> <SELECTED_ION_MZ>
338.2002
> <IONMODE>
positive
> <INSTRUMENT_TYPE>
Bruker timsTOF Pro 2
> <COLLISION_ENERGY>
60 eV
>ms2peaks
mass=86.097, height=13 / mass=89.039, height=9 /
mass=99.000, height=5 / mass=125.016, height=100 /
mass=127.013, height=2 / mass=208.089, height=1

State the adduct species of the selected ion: [M+H]+
Molecular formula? C18H28ClN3O
Assigned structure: CC(C)N(C)CC(=O)NC1CCN(Cc2ccc(Cl)cc2)CC1
